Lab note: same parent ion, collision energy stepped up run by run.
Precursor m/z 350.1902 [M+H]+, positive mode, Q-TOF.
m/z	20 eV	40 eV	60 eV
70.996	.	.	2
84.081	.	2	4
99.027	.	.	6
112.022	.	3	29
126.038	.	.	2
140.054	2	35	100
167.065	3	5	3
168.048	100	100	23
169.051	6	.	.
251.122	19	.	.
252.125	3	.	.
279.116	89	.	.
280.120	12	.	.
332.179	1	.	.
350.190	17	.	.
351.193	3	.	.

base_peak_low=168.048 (C8H10NOS+); base_peak_high=140.054 (C7H10NS+)
formula: C18H27N3O2S
smiles: Cc1nc(CCCC(=O)NC2(C(=O)NCC3CC3)CCCC2)cs1
